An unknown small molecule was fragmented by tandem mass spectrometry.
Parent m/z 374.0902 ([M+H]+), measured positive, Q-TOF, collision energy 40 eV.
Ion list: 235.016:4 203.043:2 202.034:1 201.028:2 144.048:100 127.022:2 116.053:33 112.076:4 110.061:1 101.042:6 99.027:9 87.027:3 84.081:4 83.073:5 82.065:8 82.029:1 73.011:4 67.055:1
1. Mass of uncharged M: 373.0820
2. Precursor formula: C14H15F3N5O2S+
3. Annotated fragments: 144.048 C6H10NOS+; 116.053 C5H10NS+; 101.042 C5H9S+; 99.027 C5H7S+; 82.065 C5H8N+
4. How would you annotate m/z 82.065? C5H8N+
5. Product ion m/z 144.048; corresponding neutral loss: C8H5F3N4O
6. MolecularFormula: C14H14F3N5O2S
7. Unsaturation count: 9
8. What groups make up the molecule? lactam, thioether, benzene ring, trifluoromethyl
9. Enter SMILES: O=C1NCCCCC1Sc1nnnn1-c1ccc(OC(F)(F)F)cc1
